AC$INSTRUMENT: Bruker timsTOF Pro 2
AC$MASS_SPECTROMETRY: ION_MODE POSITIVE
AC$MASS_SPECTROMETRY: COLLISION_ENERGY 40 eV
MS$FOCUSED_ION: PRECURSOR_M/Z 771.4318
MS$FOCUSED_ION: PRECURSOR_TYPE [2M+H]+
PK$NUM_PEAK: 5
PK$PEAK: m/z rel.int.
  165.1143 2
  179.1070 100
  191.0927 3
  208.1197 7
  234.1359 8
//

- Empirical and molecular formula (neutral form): C20H27N5O3
- Label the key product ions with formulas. 234.1359 C11H16N5O+, 208.1197 C9H14N5O+, 191.0927 C9H11N4O+, 179.1070 C11H15O2+
- Assigned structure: COc1ccc(C(C)NC(=O)N2CCN(c3ncccn3)CC2)c(C)c1OC
